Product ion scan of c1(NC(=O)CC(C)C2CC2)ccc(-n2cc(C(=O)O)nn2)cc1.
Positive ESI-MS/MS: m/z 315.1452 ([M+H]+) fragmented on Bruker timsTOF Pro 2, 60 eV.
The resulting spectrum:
79.0294=0.14
102.0343=0.64
104.0498=0.57
129.0451=1.00
130.0298=0.66
131.0608=0.54
148.0391=0.18
157.0399=0.84
Collision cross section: 187.6
